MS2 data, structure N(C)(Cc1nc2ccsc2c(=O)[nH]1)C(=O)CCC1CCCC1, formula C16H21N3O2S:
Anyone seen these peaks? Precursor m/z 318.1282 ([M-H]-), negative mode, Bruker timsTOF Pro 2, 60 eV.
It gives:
Strong:
164.0046 [C7H4N2OS-] 194.0400 [C8H8N3OS-] 81.9760 107.9913 150.9968 [C6H3N2OS-]
Medium:
165.0124 [C7H5N2OS-] 121.9945 [C5H2N2S-]
Weak:
149.9883 [C6H2N2OS-]
CCS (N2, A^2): 176.3
